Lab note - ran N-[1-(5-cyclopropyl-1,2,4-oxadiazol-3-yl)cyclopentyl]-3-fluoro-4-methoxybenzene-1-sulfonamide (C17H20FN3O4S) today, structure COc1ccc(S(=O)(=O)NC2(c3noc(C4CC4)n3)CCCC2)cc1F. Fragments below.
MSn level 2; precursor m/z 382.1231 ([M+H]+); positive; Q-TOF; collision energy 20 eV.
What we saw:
109.077; 90 / 177.103; 999 / 189.003; 93 = C7H6FO3S+ / 206.029; 22 = C7H9FNO3S+ / 272.076; 420 = C12H15FNO3S+ / 382.124; 25 = C17H21FN3O4S+.
CCS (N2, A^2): 186.4
